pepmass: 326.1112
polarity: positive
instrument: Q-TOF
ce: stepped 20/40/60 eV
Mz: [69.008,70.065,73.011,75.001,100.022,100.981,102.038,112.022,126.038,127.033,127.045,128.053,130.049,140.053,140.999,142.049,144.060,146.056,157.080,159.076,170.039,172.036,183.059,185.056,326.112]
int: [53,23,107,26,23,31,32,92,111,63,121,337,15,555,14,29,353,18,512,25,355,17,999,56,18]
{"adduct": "[M+H]+", "neutral_mass": "325.1031", "formula": "C13H19N5OS2", "rdbe": "7", "smiles": "CCCc1nnc(NC(=O)NCC(C)c2ncc(C)s2)s1"}
